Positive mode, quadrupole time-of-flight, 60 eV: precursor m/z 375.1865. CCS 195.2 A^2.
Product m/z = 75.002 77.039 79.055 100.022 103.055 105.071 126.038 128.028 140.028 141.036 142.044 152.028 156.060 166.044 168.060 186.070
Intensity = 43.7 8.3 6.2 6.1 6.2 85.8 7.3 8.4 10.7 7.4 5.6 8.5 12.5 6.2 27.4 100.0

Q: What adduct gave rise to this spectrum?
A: [M+H]+
Q: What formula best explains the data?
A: C19H26N4O2S
Q: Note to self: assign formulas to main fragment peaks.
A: 186.070 C7H12N3OS+; 168.060 C7H10N3S+; 156.060 C6H10N3S+; 140.028 C5H6N3S+; 105.071 C8H9+
Q: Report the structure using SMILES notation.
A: CC(C)Cc1ccccc1CNC(=O)Nc1nnc(C2CCOCC2)s1
